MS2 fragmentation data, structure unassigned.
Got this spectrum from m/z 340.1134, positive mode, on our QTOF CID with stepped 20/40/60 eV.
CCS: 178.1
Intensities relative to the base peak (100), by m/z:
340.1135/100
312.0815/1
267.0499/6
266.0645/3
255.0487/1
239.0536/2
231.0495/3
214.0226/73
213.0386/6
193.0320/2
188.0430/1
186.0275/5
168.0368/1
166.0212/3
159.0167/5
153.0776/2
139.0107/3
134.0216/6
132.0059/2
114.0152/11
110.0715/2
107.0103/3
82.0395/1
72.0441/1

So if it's [M+H]+, the molecule itself is 340.1134 - 1.0073 = 339.1061 Da.
Mass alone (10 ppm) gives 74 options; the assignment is C13H12F3N7O, error +1.7 ppm, RDBE 10.
The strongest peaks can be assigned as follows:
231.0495 C8H6F3N4O+, loss of C5H7N3
214.0226 C8H3F3N3O+, loss of C5H10N4
213.0386 C8H4F3N4+, loss of C5H9N3O
186.0275 C7H3F3N3+, loss of C6H10N4O
166.0212 C7H2F2N3+, loss of C6H11FN4O
Here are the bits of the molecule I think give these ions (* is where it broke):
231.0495 *NC(=O)c1cc2nccc(C(F)(F)F)n2n1
214.0226 *C(=O)c1cc2nccc(C(F)(F)F)n2n1
186.0275 *c1cc2nccc(C(F)(F)F)n2n1
Result: N-[(1-ethyl-1H-1,2,3-triazol-5-yl)methyl]-7-(trifluoromethyl)pyrazolo[1,5-a]pyrimidine-2-carboxamide | C13H12F3N7O | n12nc(C(=O)NCc3cnnn3CC)cc1nccc2C(F)(F)F
